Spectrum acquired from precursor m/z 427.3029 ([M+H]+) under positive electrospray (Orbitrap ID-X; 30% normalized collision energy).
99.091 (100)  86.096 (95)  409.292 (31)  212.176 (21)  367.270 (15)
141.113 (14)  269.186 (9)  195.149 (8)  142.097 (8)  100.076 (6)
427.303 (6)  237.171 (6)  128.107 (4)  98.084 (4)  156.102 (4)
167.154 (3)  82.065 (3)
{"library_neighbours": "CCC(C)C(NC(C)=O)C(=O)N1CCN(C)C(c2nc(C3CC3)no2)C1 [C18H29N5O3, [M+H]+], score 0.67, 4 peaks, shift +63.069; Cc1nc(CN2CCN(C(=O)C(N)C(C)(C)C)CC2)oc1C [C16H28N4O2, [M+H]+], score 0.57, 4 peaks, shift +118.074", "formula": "C20H38N6O4", "fragments": "409.292 C20H37N6O3+, 99.091 C5H11N2+, 86.096 C5H12N+", "diagnostic_ions": "86.096 = leucine/isoleucine immonium", "class": "Organic acids and derivatives > Carboxylic acids and derivatives > Amino acids, peptides, and analogues", "np_class": "Amino acids and Peptides / Small peptides", "smiles": "CC(=O)NC(CC(C)C)C(=O)NC(CC(C)C)C(=O)NC(C=O)CCCN=C(N)N", "name": "Leupeptin"}
